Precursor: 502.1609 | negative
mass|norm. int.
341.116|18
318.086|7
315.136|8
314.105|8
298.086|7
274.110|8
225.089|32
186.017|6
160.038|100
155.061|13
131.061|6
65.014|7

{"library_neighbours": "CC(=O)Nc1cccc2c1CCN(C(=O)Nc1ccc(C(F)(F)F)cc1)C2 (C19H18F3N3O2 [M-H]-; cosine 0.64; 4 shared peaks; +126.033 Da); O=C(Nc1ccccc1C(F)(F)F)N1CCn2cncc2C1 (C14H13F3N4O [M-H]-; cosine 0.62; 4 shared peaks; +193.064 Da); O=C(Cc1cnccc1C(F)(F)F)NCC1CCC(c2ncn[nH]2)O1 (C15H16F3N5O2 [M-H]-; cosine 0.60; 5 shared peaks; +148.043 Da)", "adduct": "[M-H]-", "candidate_formulas": "C26H20F3N7O (+0.1 ppm), C19H26F5N3O7 (-1.8 ppm), C21H34F4NO2PS2 (-4.6 ppm); 182 CHNOPSFCl formulas within 5 ppm", "formula": "C26H20F3N7O", "precursor_ion": "C26H19F3N7O-", "fragments": "315.136 C18H15N6-; 314.105 C18H12N5O-; 225.089 C11H9N6-; 186.017 C8H3F3NO-; 160.038 C7H5F3N-", "class": "Anilides", "smiles": "Cc1ccc(C(=O)Nc2cccc(C(F)(F)F)c2)cc1Nc1nc(-c2cccnc2)nc2c1cnn2C", "name": "NVP-BHG712", "instrument": "Orbitrap ID-X", "collision_energy": "60% (normalized)"}
